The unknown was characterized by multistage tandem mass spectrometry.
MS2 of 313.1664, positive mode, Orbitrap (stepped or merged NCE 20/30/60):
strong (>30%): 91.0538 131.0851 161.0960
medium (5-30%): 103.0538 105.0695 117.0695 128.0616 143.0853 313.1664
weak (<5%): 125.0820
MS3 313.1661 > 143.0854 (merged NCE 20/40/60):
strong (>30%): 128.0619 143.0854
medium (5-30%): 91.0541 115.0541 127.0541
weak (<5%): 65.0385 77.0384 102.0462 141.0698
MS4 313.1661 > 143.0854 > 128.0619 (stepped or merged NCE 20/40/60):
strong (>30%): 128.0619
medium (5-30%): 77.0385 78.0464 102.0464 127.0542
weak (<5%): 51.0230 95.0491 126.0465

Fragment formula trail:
C17H21N4O2+ -(C6H10N4O2)-> C11H11+ -(CH3)-> C10H8+
Question: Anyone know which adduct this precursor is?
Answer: [M+H]+
Question: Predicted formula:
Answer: C17H20N4O2
Question: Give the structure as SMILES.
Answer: O=C(N1CC(n2nccn2)C1)C1(c2ccccc2)CCOCC1
